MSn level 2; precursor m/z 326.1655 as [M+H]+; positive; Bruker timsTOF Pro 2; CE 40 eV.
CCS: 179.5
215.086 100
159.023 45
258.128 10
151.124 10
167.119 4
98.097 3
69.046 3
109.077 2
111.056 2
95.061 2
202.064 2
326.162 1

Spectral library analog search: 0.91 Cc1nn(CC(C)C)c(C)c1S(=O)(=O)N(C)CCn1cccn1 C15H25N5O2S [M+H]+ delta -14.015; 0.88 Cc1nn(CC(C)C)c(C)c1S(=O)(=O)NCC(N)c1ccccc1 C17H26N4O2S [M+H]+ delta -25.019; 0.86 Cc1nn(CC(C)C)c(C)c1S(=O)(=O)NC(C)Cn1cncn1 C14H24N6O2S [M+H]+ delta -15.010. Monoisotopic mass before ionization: 325.1572. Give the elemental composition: C14H23N5O2S. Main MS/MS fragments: 258.128 C11H20N3O2S+; 215.086 C9H15N2O2S+; 151.124 C9H15N2+. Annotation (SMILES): Cc1nn(CC(C)C)c(C)c1S(=O)(=O)NCCn1ccnc1.
